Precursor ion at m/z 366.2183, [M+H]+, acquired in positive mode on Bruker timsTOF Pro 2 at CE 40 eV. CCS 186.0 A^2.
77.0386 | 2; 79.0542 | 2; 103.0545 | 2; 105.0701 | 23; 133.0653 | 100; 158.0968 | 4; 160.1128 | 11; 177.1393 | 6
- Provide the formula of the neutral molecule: C22H27N3O2
- Anyone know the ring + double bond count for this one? 11
- What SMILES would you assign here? c1ccc(N2CCC(CNC(=O)CNC(=O)c3cc(C)cc(C)c3)C2)cc1
